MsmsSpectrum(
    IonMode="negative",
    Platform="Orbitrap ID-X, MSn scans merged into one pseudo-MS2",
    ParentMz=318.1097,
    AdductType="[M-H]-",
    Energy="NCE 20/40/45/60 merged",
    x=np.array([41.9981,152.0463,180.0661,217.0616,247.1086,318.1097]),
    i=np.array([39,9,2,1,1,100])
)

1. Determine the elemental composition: C15H17N3O5
2. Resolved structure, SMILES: COc1cc(OC)cc(C(=O)N2CCC3(C2)NC(=O)NC3=O)c1
